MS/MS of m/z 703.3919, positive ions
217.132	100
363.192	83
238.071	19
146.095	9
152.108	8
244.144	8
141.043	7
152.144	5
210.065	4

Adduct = [2M+Na]+
Neutral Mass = 340.2012
Formula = C18H24N6O
Groups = urea, benzene ring, piperidine
Smiles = CC(NC(=O)N1CCCC2CCCC21)c1nnnn1-c1ccccc1
Instrument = Bruker timsTOF Pro 2
Collision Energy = 60 eV
Ccs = 266.6
